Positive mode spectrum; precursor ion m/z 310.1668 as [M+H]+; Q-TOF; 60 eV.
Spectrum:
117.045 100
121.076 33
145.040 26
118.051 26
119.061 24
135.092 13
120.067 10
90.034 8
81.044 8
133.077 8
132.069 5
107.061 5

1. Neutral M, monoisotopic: 309.1590
2. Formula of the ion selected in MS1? C17H20N5O+
3. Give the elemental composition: C17H19N5O
4. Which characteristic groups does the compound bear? amide, pyridine, imidazole
5. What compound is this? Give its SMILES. CN(CC1CCc2nccn2C1)C(=O)c1cccc2nccn12
